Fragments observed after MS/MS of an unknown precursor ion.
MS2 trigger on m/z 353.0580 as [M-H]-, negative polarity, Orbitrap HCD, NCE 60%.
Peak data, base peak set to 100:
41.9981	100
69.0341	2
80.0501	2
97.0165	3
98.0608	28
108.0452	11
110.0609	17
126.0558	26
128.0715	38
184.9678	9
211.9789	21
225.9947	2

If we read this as [M-H]-, the neutral should be 353.0580 + 1.0073 = 354.0653 Da.
Accurate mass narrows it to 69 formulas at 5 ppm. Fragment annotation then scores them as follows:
C9H13F2N6O5P -0.1 ppm, 100%
C12H19ClN2O6S +0.1 ppm, 100%
C15H16Cl2N4O2 +0.7 ppm, 100%
Tied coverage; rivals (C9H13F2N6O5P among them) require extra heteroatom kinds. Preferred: C15H16Cl2N4O2, +0.7 ppm, RDBE 9.
Here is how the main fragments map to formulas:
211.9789 C8H4Cl2N3-, loss of C7H11NO2
128.0715 C6H10NO2-, loss of C9H5Cl2N3
126.0558 C6H8NO2-, loss of C9H7Cl2N3
110.0609 C6H8NO-, loss of C9H7Cl2N3O
108.0452 C6H6NO-, loss of C9H9Cl2N3O
98.0608 C5H8NO-, loss of C10H7Cl2N3O
41.9981 CNO-, loss of C14H15Cl2N3O; cyanate
For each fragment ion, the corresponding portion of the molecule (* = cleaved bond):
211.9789 *Nc1cnc2cc(Cl)c(Cl)cc2n1
128.0715 *C1(C(N)=O)CCOCC1
126.0558 *C1(C(N)=O)CCOCC1
110.0609 *NCC1(*)CCOCC1
Best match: O=C(N)C1(CNc2cnc3cc(Cl)c(Cl)cc3n2)CCOCC1 [C15H16Cl2N4O2]
